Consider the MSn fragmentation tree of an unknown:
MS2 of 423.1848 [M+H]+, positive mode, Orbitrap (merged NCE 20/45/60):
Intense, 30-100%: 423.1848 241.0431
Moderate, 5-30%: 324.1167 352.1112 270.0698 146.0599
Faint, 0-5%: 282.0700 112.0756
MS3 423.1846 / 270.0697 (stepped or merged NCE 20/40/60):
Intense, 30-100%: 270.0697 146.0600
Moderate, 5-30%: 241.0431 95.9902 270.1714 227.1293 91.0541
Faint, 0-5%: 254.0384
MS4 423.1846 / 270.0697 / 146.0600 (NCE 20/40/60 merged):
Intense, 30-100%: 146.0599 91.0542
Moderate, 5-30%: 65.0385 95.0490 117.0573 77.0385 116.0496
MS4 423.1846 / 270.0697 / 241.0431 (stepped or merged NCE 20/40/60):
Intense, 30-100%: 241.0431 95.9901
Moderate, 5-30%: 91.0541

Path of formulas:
C23H27N4O2S+, minus C9H15NO gives C14H12N3OS+, minus CH3N gives C13H9N2OS+
Neutral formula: C23H26N4O2S
Chemical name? N-(CYCLOPROPYLMETHYL)-1-[3-(4-METHYLPHENYL)-4-OXO-3H,4H-THIENO[3,2-D]PYRIMIDIN-2-YL]PIPERIDINE-4-CARBOXAMIDE
Structure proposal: Cc1ccc(-n2c(N3CCC(C(=O)NCC4CC4)CC3)nc3ccsc3c2=O)cc1
